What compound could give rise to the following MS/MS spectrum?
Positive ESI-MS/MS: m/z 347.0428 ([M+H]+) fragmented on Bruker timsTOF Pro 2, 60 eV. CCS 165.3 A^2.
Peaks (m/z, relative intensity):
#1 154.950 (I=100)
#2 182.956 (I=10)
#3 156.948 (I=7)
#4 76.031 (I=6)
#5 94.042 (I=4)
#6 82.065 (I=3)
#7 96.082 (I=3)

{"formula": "C13H19BrN2O2S", "smiles": "CC(N)C1CCCN(S(=O)(=O)c2ccccc2Br)C1", "name": "1-[1-(2-bromobenzenesulfonyl)piperidin-3-yl]ethan-1-amine"}
